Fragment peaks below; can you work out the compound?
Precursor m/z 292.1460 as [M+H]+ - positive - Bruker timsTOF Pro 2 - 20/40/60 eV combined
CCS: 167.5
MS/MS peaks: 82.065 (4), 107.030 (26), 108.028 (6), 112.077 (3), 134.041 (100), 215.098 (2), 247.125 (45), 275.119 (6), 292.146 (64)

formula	C15H18FN3O2
smiles	N#Cc1cc(CN2CCC(C(O)C(N)=O)CC2)ccc1F
